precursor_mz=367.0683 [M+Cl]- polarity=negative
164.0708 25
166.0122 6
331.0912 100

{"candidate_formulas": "C17H17FN2O2S (-1.7 ppm), C11H17ClN6O4 (-3.3 ppm), C10H17FN8S2 (-3.8 ppm); 41 CHNOPSFCl formulas within 5 ppm", "formula": "C17H17FN2O2S", "precursor_ion": "C17H17ClFN2O2S-", "neutral_losses": "ClH (hydrogen chloride) to 331.0912", "smiles": "CCOC(=O)c1ccc(NC(=S)NCc2ccc(F)cc2)cc1", "instrument": "Orbitrap ID-X", "collision_energy": "NCE 15"}
